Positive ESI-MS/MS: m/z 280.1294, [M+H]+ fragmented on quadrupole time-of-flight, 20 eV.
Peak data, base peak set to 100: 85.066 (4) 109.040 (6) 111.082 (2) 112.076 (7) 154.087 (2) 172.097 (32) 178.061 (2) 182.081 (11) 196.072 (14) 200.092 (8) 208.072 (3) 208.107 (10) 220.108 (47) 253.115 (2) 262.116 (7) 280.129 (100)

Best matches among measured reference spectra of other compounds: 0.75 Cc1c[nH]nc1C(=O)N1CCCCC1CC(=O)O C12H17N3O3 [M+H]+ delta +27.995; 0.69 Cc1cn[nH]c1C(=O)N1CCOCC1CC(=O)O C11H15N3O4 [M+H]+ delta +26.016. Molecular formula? C13H17N3O4. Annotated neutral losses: C2H4O2 (acetic acid) to 220.108. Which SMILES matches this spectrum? O=C(O)CCN(CC1CCCO1)C(=O)c1ccnnc1.
